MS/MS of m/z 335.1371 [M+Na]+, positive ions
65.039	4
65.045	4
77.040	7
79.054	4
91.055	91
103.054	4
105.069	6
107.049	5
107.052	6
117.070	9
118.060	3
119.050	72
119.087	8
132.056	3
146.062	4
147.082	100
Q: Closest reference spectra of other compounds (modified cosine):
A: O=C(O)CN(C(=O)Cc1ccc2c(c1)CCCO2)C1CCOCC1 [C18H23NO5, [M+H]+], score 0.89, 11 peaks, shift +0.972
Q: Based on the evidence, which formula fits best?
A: C18H20N2O3
Q: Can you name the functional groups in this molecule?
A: amide; benzene ring
Q: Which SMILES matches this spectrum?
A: CC1Cc2cc(CNC(=O)c3noc4c3CCCC4)ccc2O1
Q: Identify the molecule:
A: N-[(2-methyl-2,3-dihydro-1-benzofuran-5-yl)methyl]-4,5,6,7-tetrahydro-1,2-benzoxazole-3-carboxamide
Q: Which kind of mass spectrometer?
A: Bruker timsTOF Pro 2
Q: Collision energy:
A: 60 eV
Q: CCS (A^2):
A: 195.1
